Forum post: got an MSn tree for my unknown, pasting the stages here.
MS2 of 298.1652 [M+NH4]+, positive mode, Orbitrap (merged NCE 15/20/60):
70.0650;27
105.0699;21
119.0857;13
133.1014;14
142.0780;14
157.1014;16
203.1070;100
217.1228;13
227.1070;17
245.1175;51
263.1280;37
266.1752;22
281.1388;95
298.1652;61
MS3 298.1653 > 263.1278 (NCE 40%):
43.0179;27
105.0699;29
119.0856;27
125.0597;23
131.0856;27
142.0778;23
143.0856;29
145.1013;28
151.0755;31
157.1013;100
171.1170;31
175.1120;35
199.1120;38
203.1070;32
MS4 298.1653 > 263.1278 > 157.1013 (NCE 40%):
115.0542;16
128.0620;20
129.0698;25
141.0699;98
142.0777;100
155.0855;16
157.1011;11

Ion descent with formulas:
C15H24NO5+ -(H5NO)-> C15H19O4+ -(C3H6O4)-> C12H13+
Molecular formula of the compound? C15H20O5
Can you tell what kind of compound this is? Lipids and lipid-like molecules > Prenol lipids > Terpene lactones
From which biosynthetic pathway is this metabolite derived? Terpenoids; Sesquiterpenoids
Propose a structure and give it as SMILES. C=C1C(=O)OC2C1CCC(C)C1(CCC(=O)O1)C2(C)O
